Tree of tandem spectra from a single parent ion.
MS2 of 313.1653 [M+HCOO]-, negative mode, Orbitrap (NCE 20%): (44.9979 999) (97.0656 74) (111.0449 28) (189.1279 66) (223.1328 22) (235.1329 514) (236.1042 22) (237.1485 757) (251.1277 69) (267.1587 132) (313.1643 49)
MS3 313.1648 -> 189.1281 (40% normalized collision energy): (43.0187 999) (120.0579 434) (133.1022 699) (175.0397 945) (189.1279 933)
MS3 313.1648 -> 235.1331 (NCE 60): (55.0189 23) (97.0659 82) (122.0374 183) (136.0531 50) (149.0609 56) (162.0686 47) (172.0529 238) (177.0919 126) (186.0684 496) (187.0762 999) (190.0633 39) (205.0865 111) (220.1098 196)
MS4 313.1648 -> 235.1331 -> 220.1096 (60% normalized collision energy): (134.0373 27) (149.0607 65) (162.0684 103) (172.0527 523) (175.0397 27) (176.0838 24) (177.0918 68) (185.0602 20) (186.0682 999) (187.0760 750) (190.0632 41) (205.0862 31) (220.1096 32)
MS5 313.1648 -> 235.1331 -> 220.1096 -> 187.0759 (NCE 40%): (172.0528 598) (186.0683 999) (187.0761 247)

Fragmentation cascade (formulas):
C16H25O6- -(C3H8O5)-> C13H17O-
C16H25O6- -(C2H6O3)-> C14H19O3- -(CH3)-> C13H16O3- -(CH5O)-> C12H11O2-
1. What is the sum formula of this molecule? C15H24O4
2. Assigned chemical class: Organooxygen compounds / Carbonyl compounds
3. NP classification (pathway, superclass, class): Terpenoids / Sesquiterpenoids / Drimane sesquiterpenoids
4. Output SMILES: C1(=O)C=C(C)C(O)(CO)C2(C)CCC(O)C(C)(C)C12
5. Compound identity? Ustusol a
